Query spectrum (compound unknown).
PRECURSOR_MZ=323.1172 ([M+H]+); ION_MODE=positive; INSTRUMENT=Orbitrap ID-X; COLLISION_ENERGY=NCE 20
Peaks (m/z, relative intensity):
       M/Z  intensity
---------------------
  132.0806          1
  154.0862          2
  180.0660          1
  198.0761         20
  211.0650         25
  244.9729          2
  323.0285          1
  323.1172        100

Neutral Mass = 322.1100
Precursor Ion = C14H19N4O3S+
Fragments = 211.0650 C8H11N4OS+
Formula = C14H18N4O3S
Rdbe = 8
Groups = amide
Smiles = CCCc1nnc(NC(=O)c2coc(C3CCOCC3)n2)s1
